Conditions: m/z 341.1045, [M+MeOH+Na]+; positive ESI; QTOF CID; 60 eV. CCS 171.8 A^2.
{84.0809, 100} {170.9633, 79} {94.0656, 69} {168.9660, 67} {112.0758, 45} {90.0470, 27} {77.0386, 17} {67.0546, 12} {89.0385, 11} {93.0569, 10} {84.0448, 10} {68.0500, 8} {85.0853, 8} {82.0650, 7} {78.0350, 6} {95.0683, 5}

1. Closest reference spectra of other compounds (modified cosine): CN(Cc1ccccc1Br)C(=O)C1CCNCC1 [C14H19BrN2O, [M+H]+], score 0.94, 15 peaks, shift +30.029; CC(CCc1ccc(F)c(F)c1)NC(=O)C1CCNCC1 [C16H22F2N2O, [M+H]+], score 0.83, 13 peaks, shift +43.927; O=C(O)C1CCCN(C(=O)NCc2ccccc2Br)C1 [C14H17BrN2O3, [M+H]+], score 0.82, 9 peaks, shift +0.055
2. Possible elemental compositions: C13H16ClFN2O2 (+2.2 ppm), C10H22O5S2 (-6.3 ppm), C8H16F2N4O3S (-7.2 ppm), C6H10F4N8O (-8.1 ppm), C9H20FN2O3PS (-9.0 ppm); 38 CHNOPSFCl formulas within 10 ppm
3. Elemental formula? C13H16ClFN2O2
4. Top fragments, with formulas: 112.0758 C6H10NO+; 94.0656 C6H8N+; 93.0569 C6H7N+; 89.0385 C7H5+; 84.0809 C5H10N+; 84.0448 C4H6NO+; 77.0386 C6H5+; 67.0546 C5H7+
5. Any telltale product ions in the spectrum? 77.0386 = phenyl
6. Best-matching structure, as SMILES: O=C(O)CN1CCN(Cc2c(F)cccc2Cl)CC1
7. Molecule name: 2-{4-[(2-chloro-6-fluorophenyl)methyl]piperazin-1-yl}acetic acid
